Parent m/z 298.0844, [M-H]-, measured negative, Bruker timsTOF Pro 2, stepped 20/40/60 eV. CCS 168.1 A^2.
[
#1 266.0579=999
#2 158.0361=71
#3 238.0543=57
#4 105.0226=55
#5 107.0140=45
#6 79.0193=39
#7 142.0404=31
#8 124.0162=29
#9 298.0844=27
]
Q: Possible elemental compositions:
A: C15H13N3O4 (+3.6 ppm), C11H19ClFNO5 (-6.4 ppm), C12H14F5NO2 (-9.3 ppm); 39 CHNOPSFCl formulas within 10 ppm
Q: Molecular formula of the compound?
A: C15H13N3O4
Q: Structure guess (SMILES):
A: COC(=O)Cc1occc1C(=O)Nc1ccc2[nH]ncc2c1
